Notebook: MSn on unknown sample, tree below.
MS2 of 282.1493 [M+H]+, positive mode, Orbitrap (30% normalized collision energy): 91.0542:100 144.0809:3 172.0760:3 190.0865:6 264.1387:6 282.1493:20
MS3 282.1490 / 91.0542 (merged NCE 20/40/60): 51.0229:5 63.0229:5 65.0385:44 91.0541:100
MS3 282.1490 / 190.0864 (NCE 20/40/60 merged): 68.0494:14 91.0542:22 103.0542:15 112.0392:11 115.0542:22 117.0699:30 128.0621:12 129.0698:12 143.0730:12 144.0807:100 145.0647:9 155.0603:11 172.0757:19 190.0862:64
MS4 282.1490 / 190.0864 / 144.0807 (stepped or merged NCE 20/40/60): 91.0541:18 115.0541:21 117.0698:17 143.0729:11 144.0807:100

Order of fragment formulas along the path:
C18H20NO2+, minus C11H13NO2 gives C7H7+
C18H20NO2+, minus C7H8 gives C11H12NO2+, minus CH2O2 gives C10H10N+
Which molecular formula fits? C18H19NO2. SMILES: O=C(O)C1CN(Cc2ccccc2)CC1c1ccccc1.
